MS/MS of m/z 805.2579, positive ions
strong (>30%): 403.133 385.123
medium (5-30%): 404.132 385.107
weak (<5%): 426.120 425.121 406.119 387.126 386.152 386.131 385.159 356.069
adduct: [2M+H]+
formula: C20H22N2O5S
instrument: Bruker timsTOF Pro 2
collision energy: 20 eV
ccs: 266.0
